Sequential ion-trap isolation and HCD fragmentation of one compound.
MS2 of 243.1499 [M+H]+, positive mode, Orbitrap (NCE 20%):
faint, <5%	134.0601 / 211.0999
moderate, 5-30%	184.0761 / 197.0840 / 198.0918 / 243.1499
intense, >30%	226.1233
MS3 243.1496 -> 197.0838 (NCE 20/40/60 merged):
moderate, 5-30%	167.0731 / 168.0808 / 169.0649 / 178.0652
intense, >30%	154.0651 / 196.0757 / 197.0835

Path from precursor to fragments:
C15H19N2O+ -(C2H8N)-> C13H11NO+
Formula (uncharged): C15H18N2O
Classification: Quinolones and derivatives
Identified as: Huperzine A
2D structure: CC=C1C2C=C(C)CC1(N)c1ccc(=O)[nH]c1C2
Organism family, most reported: Lycopodiaceae
